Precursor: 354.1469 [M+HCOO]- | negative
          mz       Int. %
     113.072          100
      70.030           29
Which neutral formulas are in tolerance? C15H20FN3O3 (-0.6 ppm), C13H19F4N3O (+7.3 ppm), C13H17F2N7 (-8.6 ppm); 27 CHNOPSFCl formulas within 10 ppm. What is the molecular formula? C15H20FN3O3. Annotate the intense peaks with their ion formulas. 113.072 C5H9N2O-, 70.030 C3H4NO-. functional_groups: amide; methoxy; urea; benzene ring; pyrrolidine; aryl fluoride. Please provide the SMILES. COc1ccc(C(C)NC(=O)N2CCC(C(N)=O)C2)cc1F. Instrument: Bruker timsTOF Pro 2. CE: 60 eV. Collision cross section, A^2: 185.1.
